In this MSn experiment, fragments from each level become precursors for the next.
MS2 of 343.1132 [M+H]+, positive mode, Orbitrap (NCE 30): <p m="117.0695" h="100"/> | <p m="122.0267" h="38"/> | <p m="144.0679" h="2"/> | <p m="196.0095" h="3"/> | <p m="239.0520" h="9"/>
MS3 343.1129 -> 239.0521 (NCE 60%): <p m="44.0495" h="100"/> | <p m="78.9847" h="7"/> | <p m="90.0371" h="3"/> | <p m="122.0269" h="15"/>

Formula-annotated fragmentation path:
C15H23N2O3S2+ -(C8H8)-> C7H15N2O3S2+
Q: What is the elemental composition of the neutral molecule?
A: C15H22N2O3S2
Q: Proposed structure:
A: CN(CC(=O)N1CCSC(c2ccccc2)CC1)S(C)(=O)=O
